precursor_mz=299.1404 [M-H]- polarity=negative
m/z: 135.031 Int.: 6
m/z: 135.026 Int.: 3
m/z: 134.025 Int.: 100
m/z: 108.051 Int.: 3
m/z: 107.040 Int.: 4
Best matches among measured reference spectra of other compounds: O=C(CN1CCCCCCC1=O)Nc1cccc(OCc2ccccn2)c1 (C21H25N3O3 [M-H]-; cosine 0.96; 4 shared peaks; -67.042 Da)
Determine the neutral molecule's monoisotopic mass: 300.1474
Provide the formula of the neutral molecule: C17H20N2O3
What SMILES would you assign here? CC(C)c1cnc(COc2cccc(NC(=O)C3CC3)c2)o1
Instrument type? Bruker timsTOF Pro 2
CE: 60 eV
Collision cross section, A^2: 175.1
